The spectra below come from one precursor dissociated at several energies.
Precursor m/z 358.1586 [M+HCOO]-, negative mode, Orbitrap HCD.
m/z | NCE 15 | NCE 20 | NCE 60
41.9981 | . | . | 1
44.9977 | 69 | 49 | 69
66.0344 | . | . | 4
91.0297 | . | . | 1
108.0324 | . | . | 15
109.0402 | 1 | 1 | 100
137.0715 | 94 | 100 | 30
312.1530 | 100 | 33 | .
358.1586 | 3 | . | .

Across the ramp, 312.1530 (C15H20F2N3O2-) is the base peak at the low end and 109.0402 (C5H5N2O-) at the high end.
{"formula": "C15H21F2N3O2", "smiles": "C1CC(F)(F)CCC1(C)NC(=O)Nc1cccc(OCC)n1"}
